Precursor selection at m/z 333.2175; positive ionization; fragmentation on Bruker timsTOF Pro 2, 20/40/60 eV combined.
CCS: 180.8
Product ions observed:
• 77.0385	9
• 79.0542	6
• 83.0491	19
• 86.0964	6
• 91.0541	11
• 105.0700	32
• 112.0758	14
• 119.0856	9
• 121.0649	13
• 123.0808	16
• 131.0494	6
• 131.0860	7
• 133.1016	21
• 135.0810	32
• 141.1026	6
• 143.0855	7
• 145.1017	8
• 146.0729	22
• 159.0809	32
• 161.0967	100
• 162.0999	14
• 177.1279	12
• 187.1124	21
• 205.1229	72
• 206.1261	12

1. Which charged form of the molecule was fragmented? [M+H]+
2. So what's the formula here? C19H28N2O3
3. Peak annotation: 205.1229 C13H17O2+; 161.0967 C11H13O+; 135.0810 C9H11O+
4. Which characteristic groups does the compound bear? urea; benzene ring
5. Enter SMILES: Cc1ccc(CNC(=O)N(C)C2CCC2)c(OCC2CCCO2)c1
